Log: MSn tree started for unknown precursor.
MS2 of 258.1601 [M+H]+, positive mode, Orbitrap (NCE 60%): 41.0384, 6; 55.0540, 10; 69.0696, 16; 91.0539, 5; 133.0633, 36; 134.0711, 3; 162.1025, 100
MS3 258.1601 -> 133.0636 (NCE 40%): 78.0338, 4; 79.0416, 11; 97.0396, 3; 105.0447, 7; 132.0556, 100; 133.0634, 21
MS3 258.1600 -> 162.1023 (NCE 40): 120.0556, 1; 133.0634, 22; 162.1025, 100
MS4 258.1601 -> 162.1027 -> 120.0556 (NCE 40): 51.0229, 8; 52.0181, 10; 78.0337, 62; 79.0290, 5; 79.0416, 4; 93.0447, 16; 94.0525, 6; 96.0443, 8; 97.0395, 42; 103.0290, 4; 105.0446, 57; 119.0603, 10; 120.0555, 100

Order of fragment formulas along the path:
C15H20N3O+ -(C8H13O)-> C7H7N3+
C15H20N3O+ -(C6H8O)-> C9H12N3+ -(C3H6)-> C6H6N3+
Molecular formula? C15H19N3O
Can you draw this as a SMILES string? CC(C(=O)N1c2ccncc2N2CCC1C2)C1CC1
